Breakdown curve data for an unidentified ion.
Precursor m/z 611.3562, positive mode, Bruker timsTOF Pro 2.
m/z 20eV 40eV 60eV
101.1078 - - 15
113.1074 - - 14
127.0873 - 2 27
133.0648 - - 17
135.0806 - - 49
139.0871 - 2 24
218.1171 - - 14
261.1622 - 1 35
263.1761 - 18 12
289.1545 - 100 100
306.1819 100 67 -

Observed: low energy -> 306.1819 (C16H24N3O3+) base peak; high energy -> 289.1545 (C16H21N2O3+) base peak.
Question: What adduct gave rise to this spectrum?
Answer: [2M+H]+
Question: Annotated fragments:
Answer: 306.1819 C16H24N3O3+; 289.1545 C16H21N2O3+; 263.1761 C15H23N2O2+; 218.1171 C13H16NO2+; 139.0871 C7H11N2O+; 135.0806 C9H11O+; 133.0648 C9H9O+; 127.0873 C6H11N2O+
Question: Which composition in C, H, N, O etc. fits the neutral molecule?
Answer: C16H23N3O3
Question: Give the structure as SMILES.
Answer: CCc1ccccc1OCC(=O)N1CCCN(C(N)=O)CC1
